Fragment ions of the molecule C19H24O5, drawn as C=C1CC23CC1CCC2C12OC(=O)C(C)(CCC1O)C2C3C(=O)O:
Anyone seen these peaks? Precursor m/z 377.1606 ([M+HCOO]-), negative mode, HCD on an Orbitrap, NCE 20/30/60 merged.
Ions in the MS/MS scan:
377.1581 19
359.1477 38
331.1531 100 C19H23O5-
303.1222 68 C17H19O5-
287.1645 10 C18H23O3-
243.1742 35 C17H23O-
215.1433 59 C15H19O-
